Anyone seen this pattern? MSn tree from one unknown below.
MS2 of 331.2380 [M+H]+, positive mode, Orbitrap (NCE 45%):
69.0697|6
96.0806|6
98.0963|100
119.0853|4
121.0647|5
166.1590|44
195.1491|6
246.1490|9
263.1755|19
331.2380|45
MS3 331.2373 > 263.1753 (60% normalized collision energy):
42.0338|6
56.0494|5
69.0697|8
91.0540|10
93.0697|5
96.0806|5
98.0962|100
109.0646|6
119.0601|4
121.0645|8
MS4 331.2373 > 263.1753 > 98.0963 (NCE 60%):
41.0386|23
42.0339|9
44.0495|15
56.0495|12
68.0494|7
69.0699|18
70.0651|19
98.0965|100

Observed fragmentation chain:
C20H31N2O2+ -(C5H8)-> C15H23N2O2+ -(C9H11NO2)-> C6H12N+
Top-ranked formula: C20H30N2O2. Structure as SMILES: c1cc(C)cc(OCC(=O)NCC2CCN(C3CCCC3)CC2)c1.
